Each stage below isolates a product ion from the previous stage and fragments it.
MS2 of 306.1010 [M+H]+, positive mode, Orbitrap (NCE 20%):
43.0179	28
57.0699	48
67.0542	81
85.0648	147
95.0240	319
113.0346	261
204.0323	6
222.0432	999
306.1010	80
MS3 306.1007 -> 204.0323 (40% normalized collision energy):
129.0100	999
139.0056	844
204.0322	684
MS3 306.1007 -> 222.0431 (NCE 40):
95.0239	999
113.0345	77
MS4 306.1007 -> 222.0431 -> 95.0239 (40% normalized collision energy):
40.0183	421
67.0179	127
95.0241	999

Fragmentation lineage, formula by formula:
C15H17ClN3O2+ -(C5H10O2)-> C10H7ClN3+
C15H17ClN3O2+ -(C5H8O)-> C10H9ClN3O+ -(C6H6ClN)-> C4H3N2O+
Formula: C15H16ClN3O2
Smiles: O=C(Nc1cccc(Cl)c1)c1ccnn1C1CCOCC1
